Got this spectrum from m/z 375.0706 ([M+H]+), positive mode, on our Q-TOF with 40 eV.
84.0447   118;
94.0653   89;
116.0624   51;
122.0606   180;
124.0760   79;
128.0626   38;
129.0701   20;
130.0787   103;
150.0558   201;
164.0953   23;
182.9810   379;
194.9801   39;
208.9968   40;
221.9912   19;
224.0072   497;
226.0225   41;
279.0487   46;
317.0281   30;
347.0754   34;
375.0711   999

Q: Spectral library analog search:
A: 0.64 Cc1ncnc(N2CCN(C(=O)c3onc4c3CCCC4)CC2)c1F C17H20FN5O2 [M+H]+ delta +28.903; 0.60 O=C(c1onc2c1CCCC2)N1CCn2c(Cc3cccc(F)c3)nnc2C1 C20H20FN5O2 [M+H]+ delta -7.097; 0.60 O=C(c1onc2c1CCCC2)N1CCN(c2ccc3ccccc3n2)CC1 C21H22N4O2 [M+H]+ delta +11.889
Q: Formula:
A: C18H19BrN2O2
Q: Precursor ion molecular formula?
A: C18H20BrN2O2+
Q: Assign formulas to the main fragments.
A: 224.0072 C10H11BrN+, 182.9810 C8H8Br+, 150.0558 C8H8NO2+, 130.0787 C10H10+, 124.0760 C7H10NO+, 122.0606 C7H8NO+, 94.0653 C6H8N+, 84.0447 C4H6NO+
Q: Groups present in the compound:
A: amide; benzene ring; aryl bromide
Q: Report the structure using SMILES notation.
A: Cc1nc(C2CC2)oc1C(=O)N1CCCc2c(Br)cccc2C1
